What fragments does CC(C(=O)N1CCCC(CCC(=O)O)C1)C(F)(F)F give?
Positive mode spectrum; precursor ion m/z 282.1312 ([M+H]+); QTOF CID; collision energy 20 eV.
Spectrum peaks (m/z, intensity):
• 140.1076(100%) <C8H14NO+>
• 282.1317(14%) <C12H19F3NO3+>
• 220.0950(9%) <C10H13F3NO+>
• 264.1211(7%) <C12H17F3NO2+>
CCS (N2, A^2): 153.5
